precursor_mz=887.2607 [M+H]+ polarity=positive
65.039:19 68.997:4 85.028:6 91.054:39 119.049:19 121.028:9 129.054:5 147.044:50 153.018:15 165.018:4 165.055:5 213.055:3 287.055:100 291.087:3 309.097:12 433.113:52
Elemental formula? C42H46O21. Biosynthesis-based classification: Shikimates and Phenylpropanoids; Flavonoids; Flavonols. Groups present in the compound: ester, phenol, alcohol, glycoside, benzene ring. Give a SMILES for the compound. CC1OC(OCC2OC(Oc3c(-c4ccc(O)cc4)oc4cc(OC5OC(C)C(O)C(O)C5O)cc(O)c4c3=O)C(O)C(O)C2OC(=O)C=Cc2ccc(O)cc2)C(O)C(O)C1O. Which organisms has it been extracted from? Eustoma exaltatum. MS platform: Orbitrap ID-X, MSn scans merged into one pseudo-MS2. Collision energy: stepped or merged NCE 15/20/40/60.
